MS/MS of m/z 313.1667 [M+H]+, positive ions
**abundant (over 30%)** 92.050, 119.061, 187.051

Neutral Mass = 312.1586
Formula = C17H20N4O2
Groups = amide; secondary amine; pyridine; pyrrolidine; pyrimidine
Smiles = Cc1ccn2c(=O)c(C(=O)N3C4CCNCC3CC4)cnc2c1
Instrument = Bruker timsTOF Pro 2
Collision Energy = 40 eV
Ccs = 174.1
